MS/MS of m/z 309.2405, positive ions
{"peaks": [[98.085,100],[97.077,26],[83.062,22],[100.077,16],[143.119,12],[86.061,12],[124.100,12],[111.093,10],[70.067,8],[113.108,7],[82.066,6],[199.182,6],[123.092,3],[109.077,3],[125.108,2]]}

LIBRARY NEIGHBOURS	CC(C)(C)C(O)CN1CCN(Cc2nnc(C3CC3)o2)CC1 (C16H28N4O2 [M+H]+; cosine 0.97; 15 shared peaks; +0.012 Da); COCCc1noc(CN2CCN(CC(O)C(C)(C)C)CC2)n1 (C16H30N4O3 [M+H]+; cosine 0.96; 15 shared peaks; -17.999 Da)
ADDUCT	[M+H]+
NEUTRAL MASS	308.2325
CANDIDATE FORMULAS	C12H29FN6O2 (-1.2 ppm), C15H28N6O (+2.5 ppm), C20H30F2 (+5.4 ppm), C17H34F2S (-5.5 ppm), C14H32N2O5 (+6.8 ppm); 11 CHNOPSFCl formulas within 10 ppm
FORMULA	C15H28N6O
SMILES	n1nc(CN2CCN(CC(O)C(C)(C)C)CC2)n(C2CC2)n1
INSTRUMENT	Bruker timsTOF Pro 2
COLLISION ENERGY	60 eV
CCS	177.0
